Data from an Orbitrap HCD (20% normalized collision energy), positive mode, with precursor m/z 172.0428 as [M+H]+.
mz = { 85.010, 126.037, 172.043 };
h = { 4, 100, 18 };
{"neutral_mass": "171.0354", "formula": "C7H9NO2S", "fragments": "126.037 C6H8NS+", "groups": "carboxylic acid; thiazole", "smiles": "Cc1nc(CC(=O)O)c(C)s1"}
